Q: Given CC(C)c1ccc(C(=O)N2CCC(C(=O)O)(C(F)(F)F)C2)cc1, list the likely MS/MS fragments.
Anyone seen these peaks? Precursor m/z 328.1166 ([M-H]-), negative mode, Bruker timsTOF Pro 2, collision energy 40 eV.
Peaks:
large (>30%): m/z 98.041,109.026 [C4H4F3-],162.094,165.071,196.115,224.105,244.114 [C15H15FNO-],264.124
medium (5-30%): m/z 68.995 [CF3-],78.034,98.037 [C5H6O2-],144.084,196.076 [C13H10NO-],198.128 [C14H16N-],225.114,264.115
Ion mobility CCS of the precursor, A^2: 244.4
